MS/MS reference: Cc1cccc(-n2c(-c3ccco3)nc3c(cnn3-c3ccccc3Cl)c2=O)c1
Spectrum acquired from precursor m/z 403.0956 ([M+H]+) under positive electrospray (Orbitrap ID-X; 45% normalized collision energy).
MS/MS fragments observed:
peaks = {403.0958: (38, "C22H16ClN4O2+"), 375.1009: (8, "C21H16ClN4O+"), 374.0929: (5, "C21H15ClN4O+"), 340.1318: (2, "C21H16N4O+"), 339.1241: (5, "C21H15N4O+"), 335.0696: (3, "C18H12ClN4O+"), 270.0433: 6, 260.0698: 3, 235.0743: 19, 184.0758: 100, 109.0647: 2, 91.0542: (5, "C7H7+")}
